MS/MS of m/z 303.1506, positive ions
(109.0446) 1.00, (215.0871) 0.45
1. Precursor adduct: [M+H]+
2. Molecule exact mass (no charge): 302.1431
3. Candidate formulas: C9H21ClF2N6O (-0.1 ppm), C17H19FN2O2 (+0.9 ppm), C10H19FN8S (-1.4 ppm), C12H22F4N2S (-2.2 ppm), C11H25Cl2FN4 (-2.3 ppm); 15 CHNOPSFCl formulas within 5 ppm
4. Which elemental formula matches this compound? C17H19FN2O2
5. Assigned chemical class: Amino acids, peptides, and analogues
6. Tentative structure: Fc1cccc(COc2ccc(CNC(C)C(N)=O)cc2)c1
7. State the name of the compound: Safinamide
8. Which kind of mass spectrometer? Orbitrap ID-X
9. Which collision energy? NCE 20%
